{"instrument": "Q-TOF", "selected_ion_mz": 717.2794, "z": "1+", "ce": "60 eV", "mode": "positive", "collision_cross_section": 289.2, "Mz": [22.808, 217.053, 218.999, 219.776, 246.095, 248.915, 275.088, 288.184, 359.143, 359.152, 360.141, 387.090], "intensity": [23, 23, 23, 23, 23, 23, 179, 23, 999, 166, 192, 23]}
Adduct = [2M+H]+
Neutral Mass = 358.1363
Precursor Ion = C32H47F2N4O8S2+
Formula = C16H23FN2O4S
Rdbe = 6
Groups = secondary amine; sulfonamide; benzene ring; pyrrolidine; aryl fluoride
Smiles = C1CCNC1CNS(=O)(=O)c1ccc(OC2CCOCC2)c(F)c1
